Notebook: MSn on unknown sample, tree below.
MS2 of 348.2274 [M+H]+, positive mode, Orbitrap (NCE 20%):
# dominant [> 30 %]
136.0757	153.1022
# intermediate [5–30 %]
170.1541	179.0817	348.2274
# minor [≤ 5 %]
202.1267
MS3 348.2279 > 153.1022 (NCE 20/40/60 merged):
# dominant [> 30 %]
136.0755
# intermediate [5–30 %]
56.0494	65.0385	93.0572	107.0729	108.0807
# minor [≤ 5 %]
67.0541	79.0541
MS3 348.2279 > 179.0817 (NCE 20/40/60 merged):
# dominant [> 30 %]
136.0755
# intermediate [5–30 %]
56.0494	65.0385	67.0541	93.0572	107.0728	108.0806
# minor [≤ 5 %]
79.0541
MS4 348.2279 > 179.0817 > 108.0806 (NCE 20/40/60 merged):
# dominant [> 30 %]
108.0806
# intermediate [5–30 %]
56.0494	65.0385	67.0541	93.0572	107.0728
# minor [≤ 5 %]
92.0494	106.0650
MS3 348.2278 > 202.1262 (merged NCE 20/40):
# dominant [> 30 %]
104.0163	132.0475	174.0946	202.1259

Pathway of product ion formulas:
C19H30N3O3+ -(C11H17NO2)-> C8H13N2O+
C19H30N3O3+ -(C10H19NO)-> C9H11N2O2+ -(C2HNO2)-> C7H10N+
Q: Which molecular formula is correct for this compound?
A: C19H29N3O3
Q: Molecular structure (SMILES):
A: Cc1ccc(CNC(=O)NC2CCC3(CCOCC3)CC2)c(=O)n1C
